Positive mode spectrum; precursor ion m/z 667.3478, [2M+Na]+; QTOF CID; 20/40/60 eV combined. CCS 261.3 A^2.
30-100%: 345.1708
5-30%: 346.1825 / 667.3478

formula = C19H22N4O
